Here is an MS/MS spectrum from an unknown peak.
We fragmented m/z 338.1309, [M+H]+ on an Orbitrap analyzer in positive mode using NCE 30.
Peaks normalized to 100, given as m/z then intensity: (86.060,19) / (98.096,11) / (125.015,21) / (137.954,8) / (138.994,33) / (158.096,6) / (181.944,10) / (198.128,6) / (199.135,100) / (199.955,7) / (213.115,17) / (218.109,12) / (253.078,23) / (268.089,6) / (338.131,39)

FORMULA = C21H20ClNO
SMILES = O=C(C1=C(N2CCCC2)CCc2ccccc21)c1ccccc1Cl
